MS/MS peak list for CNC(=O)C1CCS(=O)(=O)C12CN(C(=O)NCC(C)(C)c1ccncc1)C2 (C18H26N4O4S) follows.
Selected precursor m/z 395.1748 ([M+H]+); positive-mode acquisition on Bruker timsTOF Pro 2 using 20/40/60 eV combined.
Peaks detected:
m/z	395.175	245.059	219.080	202.054	177.103	154.111	153.103	153.067	137.084	136.076	134.097	123.068	122.097	122.061	121.089	120.081	108.045	107.073	106.066	94.066
Intensity	100	20	17	6	27	6	6	8	8	8	6	8	22	12	15	5	9	7	15	5
ion	C18H27N4O4S+	C9H13N2O4S+	-	C8H12NO3S+	C10H13N2O+	C8H14N2O+	C8H13N2O+	C7H9N2O2+	-	C8H10NO+	C9H12N+	-	C8H12N+	C7H8NO+	C8H11N+	C8H10N+	C6H6NO+	C7H9N+	C7H8N+	C6H8N+
Ion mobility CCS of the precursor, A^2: 186.7
